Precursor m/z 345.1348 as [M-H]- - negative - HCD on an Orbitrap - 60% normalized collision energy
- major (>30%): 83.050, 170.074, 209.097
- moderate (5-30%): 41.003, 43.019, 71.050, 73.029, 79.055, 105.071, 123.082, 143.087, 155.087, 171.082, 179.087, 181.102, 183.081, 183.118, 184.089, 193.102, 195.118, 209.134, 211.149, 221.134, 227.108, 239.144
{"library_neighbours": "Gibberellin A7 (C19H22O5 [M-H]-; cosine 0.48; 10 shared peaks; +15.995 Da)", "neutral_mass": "346.1416", "formula": "C19H22O6", "fragments": "209.097 C15H13O-; 170.074 C12H10O-; 83.050 C5H7O-; 43.019 C2H3O-; 41.003 C2HO-", "rdbe": "9", "class": "Prenol lipids / Diterpenoids", "np_class": "Terpenoids > Diterpenoids", "smiles": "C=C1CC23CC1C(O)CC2C12C=CC(O)C(C)(C(=O)O1)C2C3C(=O)O", "name": "Gibberellin A30", "reported_from": "Prunus persica, Prunus cerasus, Ipomoea alba"}
